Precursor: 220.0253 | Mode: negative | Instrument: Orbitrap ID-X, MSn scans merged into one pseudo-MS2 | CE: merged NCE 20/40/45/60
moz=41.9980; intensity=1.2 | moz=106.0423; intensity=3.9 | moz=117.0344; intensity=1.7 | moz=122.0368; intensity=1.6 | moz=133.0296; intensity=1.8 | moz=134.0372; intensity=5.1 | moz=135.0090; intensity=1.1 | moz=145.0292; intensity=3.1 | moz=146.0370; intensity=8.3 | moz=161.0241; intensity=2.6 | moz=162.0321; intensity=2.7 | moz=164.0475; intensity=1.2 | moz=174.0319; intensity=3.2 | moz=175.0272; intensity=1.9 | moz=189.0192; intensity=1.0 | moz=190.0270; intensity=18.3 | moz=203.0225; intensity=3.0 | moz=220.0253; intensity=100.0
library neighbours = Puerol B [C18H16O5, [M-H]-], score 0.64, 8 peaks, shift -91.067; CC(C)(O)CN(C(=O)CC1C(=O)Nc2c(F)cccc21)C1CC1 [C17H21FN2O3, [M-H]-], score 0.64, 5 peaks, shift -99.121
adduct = [M-H]-
neutral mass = 221.0324
candidate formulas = C6H3F4N5 (+0.5 ppm), C10H7NO5 (+0.7 ppm), C5H10F3NO3S (-3.5 ppm); 7 CHNOPSFCl formulas within 5 ppm
formula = C10H7NO5
fragments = 190.0270 C10H6O4-, 174.0319 C10H6O3-, 146.0370 C9H6O2-, 145.0292 C9H5O2-, 134.0372 C8H6O2-
class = Phenylpropanoids and polyketides > Coumarins and derivatives
groups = phenol, nitro, benzene ring
smiles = Cc1cc(=O)oc2c([N+](=O)[O-])c(O)ccc12
name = 7-Hydroxy-4-methyl-8-nitrocoumarin
